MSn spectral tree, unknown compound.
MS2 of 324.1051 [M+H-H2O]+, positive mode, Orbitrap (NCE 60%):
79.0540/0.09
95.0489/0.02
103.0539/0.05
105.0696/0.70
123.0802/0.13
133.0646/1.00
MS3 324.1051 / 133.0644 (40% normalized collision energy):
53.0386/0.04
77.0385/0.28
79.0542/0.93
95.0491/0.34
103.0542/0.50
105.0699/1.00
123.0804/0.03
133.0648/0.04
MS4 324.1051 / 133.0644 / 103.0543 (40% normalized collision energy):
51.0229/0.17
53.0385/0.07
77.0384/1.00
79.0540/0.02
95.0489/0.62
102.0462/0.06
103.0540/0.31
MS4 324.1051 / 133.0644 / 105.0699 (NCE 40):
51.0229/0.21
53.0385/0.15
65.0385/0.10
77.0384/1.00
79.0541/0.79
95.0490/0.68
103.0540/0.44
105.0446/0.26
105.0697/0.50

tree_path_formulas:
C19H18NO2S+, minus C10H9NOS gives C9H9O+, minus CH2O gives C8H7+
C19H18NO2S+, minus C10H9NOS gives C9H9O+, minus CO gives C8H9+
Formula	C19H19NO3S
Smiles	Cc1ccc(C(=O)NCC(O)c2cc(-c3ccco3)cs2)c(C)c1
